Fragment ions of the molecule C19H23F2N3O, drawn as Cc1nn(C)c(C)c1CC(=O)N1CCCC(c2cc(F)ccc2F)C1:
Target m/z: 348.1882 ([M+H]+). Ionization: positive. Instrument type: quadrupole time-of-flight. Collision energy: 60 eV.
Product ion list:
82.065|14 [C5H8N+],
109.076|4 [C6H9N2+],
123.092|100 [C7H11N2+],
127.036|11 [C7H5F2+],
130.065|3,
151.088|3 [C8H11N2O+],
156.068|7,
157.076|13
Ion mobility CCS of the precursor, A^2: 186.1
